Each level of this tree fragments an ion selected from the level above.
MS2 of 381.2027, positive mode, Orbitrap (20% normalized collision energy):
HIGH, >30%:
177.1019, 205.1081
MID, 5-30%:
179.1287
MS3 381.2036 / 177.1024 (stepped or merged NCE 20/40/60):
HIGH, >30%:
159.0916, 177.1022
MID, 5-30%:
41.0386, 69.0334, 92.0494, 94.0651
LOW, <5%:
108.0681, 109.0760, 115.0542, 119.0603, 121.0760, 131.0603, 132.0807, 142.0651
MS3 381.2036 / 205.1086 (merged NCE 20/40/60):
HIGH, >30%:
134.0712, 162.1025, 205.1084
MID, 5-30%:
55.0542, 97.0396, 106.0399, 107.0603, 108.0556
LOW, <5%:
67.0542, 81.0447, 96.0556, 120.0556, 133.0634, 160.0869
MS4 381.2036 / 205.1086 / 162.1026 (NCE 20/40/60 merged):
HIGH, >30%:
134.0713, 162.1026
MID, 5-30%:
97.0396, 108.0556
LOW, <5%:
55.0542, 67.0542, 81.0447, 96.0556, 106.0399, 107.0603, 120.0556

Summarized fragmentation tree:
C20H25N6O2+, minus C10H12N4O gives C10H13N2O+
C20H25N6O2+, minus C10H12N2O gives C10H13N4O+, minus CHNO gives C9H12N3+
{"adduct": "[M+H]+", "formula": "C20H24N6O2", "smiles": "O=C(Nc1ccccc1N1CCCC1=O)NC1CCCN(c2ncccn2)C1"}
